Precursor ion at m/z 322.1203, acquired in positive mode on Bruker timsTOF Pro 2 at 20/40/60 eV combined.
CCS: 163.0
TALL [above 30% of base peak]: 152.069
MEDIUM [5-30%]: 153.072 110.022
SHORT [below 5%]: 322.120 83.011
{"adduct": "[M+H]+", "neutral_mass": "321.1123", "formula": "C13H18F3N3OS", "precursor_ion": "C13H19F3N3OS+", "smiles": "c1(CCN(C)C(=O)C2CCCN2CC(F)(F)F)nccs1"}
